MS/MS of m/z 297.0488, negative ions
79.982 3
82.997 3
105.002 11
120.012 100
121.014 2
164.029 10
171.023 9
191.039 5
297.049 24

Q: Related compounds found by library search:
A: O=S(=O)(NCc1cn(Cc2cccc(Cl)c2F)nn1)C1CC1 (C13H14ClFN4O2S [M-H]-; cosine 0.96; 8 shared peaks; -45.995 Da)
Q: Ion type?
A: [M-H]-
Q: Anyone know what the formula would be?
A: C11H14N4O2S2
Q: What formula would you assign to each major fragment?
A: 191.039 C8H7N4S-; 164.029 C7H6N3S-; 120.012 C3H6NO2S-; 105.002 C3H5O2S-; 82.997 C4H3S-
Q: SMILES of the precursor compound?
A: O=S(=O)(NCc1cn(Cc2cccs2)nn1)C1CC1
Q: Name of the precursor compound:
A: N-({1-[(thiophen-2-yl)methyl]-1H-1,2,3-triazol-4-yl}methyl)cyclopropanesulfonamide
Q: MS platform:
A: Bruker timsTOF Pro 2
Q: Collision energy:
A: 20 eV
Q: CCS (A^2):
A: 173.1
